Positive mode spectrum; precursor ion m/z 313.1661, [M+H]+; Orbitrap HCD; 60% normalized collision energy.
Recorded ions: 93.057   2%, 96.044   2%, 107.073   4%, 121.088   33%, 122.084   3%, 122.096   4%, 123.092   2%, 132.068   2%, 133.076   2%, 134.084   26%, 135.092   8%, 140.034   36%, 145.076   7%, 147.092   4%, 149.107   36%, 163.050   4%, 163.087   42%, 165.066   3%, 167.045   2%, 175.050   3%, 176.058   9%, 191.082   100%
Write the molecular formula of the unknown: C17H20N4O2. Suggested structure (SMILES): CCc1cc(N2CCN(c3ccc(C(=O)O)cn3)CC2)ccn1.
